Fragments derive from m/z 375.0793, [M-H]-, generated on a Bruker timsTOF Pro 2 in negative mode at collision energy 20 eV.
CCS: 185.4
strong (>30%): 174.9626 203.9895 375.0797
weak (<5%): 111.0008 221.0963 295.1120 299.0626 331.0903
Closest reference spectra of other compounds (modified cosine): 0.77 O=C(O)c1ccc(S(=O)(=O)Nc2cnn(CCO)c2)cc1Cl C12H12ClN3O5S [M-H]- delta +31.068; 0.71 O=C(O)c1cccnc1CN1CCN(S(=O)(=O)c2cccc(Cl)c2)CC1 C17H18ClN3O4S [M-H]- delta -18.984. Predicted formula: C15H21ClN2O5S. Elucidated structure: C(=O)(O)c1ccc(S(=O)(=O)N(C)CC2CC(OC)CN2C)c(Cl)c1.
